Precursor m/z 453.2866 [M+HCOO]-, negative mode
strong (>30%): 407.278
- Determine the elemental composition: C24H40O5
- Formula, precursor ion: C25H41O7-
- Which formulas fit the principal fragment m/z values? 407.278 C24H39O5-
- NPClassifier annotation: Terpenoids; Steroids
- Best-matching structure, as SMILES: CC(CCC(=O)O)C1CCC2C3C(O)CC4CC(O)CCC4(C)C3CC(O)C12C
- Occurrence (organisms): Homo sapiens, Caenorhabditis elegans
- MS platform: Orbitrap ID-X
- CE: 15% (normalized)
